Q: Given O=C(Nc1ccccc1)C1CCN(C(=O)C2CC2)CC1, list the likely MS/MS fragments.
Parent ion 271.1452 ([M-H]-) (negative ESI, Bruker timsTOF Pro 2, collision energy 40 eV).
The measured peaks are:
110.062 100 C6H8NO-
92.051 65 C6H6N-
83.051 19 C5H7O-
84.046 16 C4H6NO-
85.030 11
203.120 6 C12H15N2O-
152.108 5 C9H14NO-
